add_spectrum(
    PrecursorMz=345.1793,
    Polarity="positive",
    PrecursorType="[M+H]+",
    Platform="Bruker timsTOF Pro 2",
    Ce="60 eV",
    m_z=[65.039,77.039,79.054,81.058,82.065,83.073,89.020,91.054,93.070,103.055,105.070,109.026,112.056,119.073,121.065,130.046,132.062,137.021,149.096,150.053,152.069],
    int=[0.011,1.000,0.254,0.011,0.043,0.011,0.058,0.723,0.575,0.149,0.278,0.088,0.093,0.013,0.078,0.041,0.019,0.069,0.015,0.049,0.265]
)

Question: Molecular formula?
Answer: C17H23F3N2O2
Question: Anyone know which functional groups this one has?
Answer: amide, tertiary amine, benzene ring, pyrrolidine, trifluoromethyl
Question: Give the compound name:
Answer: (3S,4S)-N-{[4-(ethoxymethyl)phenyl]methyl}-1-methyl-4-(trifluoromethyl)pyrrolidine-3-carboxamide
Question: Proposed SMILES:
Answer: CCOCc1ccc(CNC(=O)C2CN(C)CC2C(F)(F)F)cc1
